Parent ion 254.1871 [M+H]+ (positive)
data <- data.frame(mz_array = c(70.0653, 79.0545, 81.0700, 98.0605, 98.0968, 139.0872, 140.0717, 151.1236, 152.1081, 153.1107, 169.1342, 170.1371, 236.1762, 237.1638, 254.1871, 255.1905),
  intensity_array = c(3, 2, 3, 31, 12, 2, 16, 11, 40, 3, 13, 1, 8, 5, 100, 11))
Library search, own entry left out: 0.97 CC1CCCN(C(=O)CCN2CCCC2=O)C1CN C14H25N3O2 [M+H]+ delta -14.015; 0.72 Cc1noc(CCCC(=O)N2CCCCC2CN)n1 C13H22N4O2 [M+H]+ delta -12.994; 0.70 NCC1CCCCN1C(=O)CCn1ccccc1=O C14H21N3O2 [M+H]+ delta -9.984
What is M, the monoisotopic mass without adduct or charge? 253.1790
Assigned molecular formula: C13H23N3O2
Resolved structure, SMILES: NCC1CCCCN1C(=O)CCN1CCCC1=O
What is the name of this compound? 1-{3-[2-(aminomethyl)piperidin-1-yl]-3-oxopropyl}pyrrolidin-2-one
MS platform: Bruker timsTOF Pro 2
CE: stepped 20/40/60 eV
Collision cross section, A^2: 155.7
